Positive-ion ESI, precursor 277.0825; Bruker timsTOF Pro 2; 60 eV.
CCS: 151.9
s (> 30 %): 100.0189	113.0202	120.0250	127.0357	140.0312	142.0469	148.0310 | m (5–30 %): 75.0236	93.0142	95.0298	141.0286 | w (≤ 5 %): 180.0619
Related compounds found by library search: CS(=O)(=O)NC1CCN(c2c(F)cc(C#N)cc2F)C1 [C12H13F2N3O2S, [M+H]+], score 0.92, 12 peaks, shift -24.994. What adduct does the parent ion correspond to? [M+H]+. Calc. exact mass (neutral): 276.0744. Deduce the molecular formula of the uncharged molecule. C11H14F2N2O2S. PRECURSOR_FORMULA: C11H15F2N2O2S+. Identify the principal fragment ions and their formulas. 180.0619 C10H8F2N+, 142.0469 C7H6F2N+, 140.0312 C7H4F2N+, 127.0357 C7H5F2+, 113.0202 C6H3F2+. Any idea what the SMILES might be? CS(=O)(=O)NC1CCN(c2c(F)cccc2F)C1.
